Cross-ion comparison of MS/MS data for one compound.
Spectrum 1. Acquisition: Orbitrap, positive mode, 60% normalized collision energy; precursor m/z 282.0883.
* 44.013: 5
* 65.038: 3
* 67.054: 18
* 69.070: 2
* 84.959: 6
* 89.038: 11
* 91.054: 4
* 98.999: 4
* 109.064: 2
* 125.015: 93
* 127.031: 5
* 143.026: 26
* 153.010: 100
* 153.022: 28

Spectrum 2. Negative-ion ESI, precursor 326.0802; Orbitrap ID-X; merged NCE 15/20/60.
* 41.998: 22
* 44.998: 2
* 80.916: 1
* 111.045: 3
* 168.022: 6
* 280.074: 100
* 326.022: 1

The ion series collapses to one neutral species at 281.0810 from 282.0883 as [M+H]+; 281.0820 from 326.0802 as [M+HCOO]-.
Question: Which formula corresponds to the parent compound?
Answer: C14H16ClNO3
Question: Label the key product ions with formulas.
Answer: from the [M+H]+ precursor, 153.010 C8H6ClO+, 125.015 C7H6Cl+, 89.038 C7H5+, 67.054 C5H7+, 44.013 CH2NO+
Question: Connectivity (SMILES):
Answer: Cc1ccc(C(=O)NC2CCC(C(=O)O)C2)cc1Cl
